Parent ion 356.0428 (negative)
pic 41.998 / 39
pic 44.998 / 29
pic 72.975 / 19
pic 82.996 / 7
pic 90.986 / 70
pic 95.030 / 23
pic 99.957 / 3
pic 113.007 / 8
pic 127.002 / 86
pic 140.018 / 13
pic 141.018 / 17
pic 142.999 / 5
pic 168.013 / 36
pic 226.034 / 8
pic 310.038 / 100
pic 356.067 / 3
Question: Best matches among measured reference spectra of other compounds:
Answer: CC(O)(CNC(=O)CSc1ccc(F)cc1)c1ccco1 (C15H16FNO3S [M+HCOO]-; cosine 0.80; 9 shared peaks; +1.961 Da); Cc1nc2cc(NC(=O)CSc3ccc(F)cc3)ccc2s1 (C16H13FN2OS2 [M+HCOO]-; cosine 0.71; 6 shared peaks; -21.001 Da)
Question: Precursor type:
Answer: [M+HCOO]-
Question: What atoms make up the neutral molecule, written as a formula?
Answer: C14H14FNO2S2
Question: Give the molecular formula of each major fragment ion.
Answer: 310.038 C14H13FNO2S2-; 168.013 C7H6NO2S-; 141.018 C7H6FS-; 140.018 C6H6NOS-; 127.002 C6H4FS-; 95.030 C6H4F-; 72.975 C2HOS-; 41.998 CNO-
Question: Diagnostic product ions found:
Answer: 41.998 = cyanate
Question: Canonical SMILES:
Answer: O=C(CSc1ccc(F)cc1)NCC(O)c1ccsc1
Question: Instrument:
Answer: Orbitrap ID-X, MSn scans merged into one pseudo-MS2
Question: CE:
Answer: NCE 15/20/40/60 merged
